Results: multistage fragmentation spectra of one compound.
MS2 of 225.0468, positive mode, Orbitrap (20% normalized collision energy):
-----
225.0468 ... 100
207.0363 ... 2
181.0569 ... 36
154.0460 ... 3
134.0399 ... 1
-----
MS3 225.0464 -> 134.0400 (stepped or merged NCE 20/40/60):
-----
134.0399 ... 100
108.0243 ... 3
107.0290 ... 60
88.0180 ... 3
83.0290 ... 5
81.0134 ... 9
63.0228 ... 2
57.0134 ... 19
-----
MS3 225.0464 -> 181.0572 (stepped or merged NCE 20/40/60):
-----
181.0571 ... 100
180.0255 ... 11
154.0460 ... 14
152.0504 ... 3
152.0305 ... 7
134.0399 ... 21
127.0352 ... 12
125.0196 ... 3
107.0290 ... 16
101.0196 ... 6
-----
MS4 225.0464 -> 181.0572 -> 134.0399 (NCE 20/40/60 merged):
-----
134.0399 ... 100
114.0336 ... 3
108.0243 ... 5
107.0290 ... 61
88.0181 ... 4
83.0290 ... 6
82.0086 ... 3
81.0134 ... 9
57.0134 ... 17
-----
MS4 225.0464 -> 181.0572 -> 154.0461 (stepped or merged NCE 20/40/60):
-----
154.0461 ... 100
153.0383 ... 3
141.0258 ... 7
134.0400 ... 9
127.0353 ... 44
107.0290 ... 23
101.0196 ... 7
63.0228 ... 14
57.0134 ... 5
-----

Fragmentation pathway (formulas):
C10H7F2N2O2+ -(CO2)-> C9H7F2N2+ -(CH2FN)-> C8H5FN+
C10H7F2N2O2+ -(CO2)-> C9H7F2N2+ -(CHN)-> C8H6F2N+
{"adduct": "[M+H]+", "formula": "C10H6F2N2O2", "smiles": "O=C(O)c1cn[nH]c1-c1c(F)cccc1F"}
